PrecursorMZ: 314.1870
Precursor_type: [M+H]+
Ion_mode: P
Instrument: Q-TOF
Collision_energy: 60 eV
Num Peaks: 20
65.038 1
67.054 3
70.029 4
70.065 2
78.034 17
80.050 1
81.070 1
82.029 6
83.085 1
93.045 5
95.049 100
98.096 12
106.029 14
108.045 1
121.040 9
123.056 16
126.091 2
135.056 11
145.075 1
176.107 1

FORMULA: C18H23N3O2
GROUPS: amide, pyridine, piperidine, furan
SMILES: Cc1occc1CNc1ccc(C(=O)N2CCCC(C)C2)cn1
